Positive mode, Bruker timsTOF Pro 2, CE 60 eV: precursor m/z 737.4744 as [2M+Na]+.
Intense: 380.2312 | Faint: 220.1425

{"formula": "C21H31N3O2", "fragments": "380.2312 C21H31N3NaO2+", "rdbe": "8", "groups": "amide, pyridine, pyrrolidine", "smiles": "CN(CC1CCN(C(=O)CCCC2CCCC2)C1)C(=O)c1cccnc1", "name": "N-{[1-(4-cyclopentylbutanoyl)pyrrolidin-3-yl]methyl}-N-methylpyridine-3-carboxamide"}
